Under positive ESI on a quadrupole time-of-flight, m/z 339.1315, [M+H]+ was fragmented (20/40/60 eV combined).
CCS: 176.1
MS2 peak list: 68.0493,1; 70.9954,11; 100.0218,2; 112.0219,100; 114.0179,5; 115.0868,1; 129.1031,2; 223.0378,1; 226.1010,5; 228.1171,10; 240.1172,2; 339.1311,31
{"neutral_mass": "338.1235", "precursor_ion": "C15H23N4OS2+", "fragments": "228.1171 C10H18N3OS+, 226.1010 C10H16N3OS+, 112.0219 C5H6NS+", "formula": "C15H22N4OS2", "rdbe": "7", "groups": "alcohol, tertiary amine, thiazole", "smiles": "Cc1ncc(CN2CCN(Cc3cnc(C)s3)CC(O)C2)s1", "name": "1,4-bis[(2-methyl-1,3-thiazol-5-yl)methyl]-1,4-diazepan-6-ol"}
